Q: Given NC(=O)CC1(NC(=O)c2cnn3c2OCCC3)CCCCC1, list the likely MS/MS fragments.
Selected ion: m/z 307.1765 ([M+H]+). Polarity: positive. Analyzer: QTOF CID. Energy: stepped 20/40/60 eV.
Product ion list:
<peaks>
95.086   0.03
123.019   0.56
123.081   0.09
151.051   1.00
168.078   0.21
248.140   0.13
290.151   0.87
</peaks>
